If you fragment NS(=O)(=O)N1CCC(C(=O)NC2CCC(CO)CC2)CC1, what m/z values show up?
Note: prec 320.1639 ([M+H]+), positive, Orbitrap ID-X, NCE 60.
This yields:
strong (>30%): 67.054 [C5H7+] 82.065 [C5H8N+] 84.080 [C5H10N+] 95.085 [C7H11+] 163.054 [C5H11N2O2S+]
medium (5-30%): 55.054 [C4H7+] 56.049 [C3H6N+] 83.073 [C5H9N+] 93.070 [C7H9+] 109.006 [CH5N2O2S+] 112.075 [C6H10NO+]
weak (<5%): 65.038 [C5H5+] 68.049 [C4H6N+] 80.049 [C5H6N+] 83.049 [C5H7O+] 94.065 [C6H8N+] 111.091 [C6H11N2+] 146.027 [C5H8NO2S+] 191.049 [C6H11N2O3S+]
